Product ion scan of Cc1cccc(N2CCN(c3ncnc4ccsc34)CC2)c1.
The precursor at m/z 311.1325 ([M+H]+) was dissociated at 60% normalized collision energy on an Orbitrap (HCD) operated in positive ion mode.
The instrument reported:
110.006 (4), 117.057 (4), 118.065 (10), 119.073 (9), 120.081 (6), 134.096 (11), 137.017 (59), 150.025 (5), 151.032 (100), 178.043 (98), 204.059 (7), 311.133 (5)
